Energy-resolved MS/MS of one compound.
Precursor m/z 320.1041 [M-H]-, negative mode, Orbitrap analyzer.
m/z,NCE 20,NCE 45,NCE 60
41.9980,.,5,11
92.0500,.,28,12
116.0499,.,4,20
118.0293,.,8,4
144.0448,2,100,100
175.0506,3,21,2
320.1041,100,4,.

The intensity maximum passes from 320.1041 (C18H14N3O3-) at low energy to 144.0448 (C9H6NO-) at high energy.
1. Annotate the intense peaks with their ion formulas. 175.0506 C9H7N2O2-; 144.0448 C9H6NO-; 116.0499 C8H6N-; 92.0500 C6H6N-; 41.9980 CNO-
2. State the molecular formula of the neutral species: C18H15N3O3
3. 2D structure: CNC(=O)c1cccc(NC(=O)c2cc3ccccc3[nH]c2=O)c1
